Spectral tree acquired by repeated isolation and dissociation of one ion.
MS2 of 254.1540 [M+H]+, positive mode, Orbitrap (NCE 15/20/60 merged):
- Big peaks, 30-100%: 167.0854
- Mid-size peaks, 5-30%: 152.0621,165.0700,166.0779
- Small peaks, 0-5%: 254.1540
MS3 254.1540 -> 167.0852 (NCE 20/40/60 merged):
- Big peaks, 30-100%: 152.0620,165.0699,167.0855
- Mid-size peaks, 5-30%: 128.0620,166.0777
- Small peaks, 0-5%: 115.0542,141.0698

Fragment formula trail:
C17H20NO+ -(C4H9NO)-> C13H11+
FORMULA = C17H19NO
SMILES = c1ccccc1C(c1ccccc1)N1CC(O)C1C
NAME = (2s,3r)-1-(diphenylmethyl)-2-methylazetidin-3-ol
